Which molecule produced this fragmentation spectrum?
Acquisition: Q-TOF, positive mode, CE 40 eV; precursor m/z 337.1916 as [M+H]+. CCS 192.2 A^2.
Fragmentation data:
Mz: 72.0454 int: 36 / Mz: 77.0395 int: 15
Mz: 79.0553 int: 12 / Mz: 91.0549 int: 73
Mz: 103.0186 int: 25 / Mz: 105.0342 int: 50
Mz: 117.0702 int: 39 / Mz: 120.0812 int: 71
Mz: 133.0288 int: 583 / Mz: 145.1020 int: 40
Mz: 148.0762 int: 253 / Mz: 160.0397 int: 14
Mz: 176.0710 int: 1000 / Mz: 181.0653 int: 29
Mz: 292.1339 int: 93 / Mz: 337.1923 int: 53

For [M+H]+ the neutral molecule weighs 337.1916 - 1.0073 = 336.1843.
10 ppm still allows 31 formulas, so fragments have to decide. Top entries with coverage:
C21H24N2O2 +1.6 ppm, 96%
C18H25FN2O3 -1.8 ppm, 92%
C18H28N2O2S -8.4 ppm, 91%
Assigned: C21H24N2O2; ppm error +1.6; rings + double bonds 11.
My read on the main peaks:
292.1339 C19H18NO2+, loss of dimethylamine or ethylamine (C2H7N)
176.0710 C10H10NO2+, loss of C11H15N
148.0762 C9H10NO+, loss of C12H15NO
133.0288 C8H5O2+, loss of C13H20N2
120.0812 C8H10N+, loss of C13H15NO2
105.0342 C7H5O+, loss of C14H20N2O; benzoyl
91.0549 C7H7+, loss of C14H18N2O2; benzyl/tropylium
Fragments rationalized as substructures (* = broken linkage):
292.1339 *C(=O)c1cccc(C(=O)N2CCC(c3ccccc3)CC2)c1
176.0710 *C(=O)c1cccc(C(=O)N(C)C)c1
148.0762 *c1cccc(C(=O)N(C)C)c1
133.0288 *C(=O)c1cccc(C(*)=O)c1
Our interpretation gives N,N-dimethyl-3-(4-phenylpiperidine-1-carbonyl)benzamide (C21H24N2O2): CN(C)C(=O)c1cccc(C(=O)N2CCC(c3ccccc3)CC2)c1
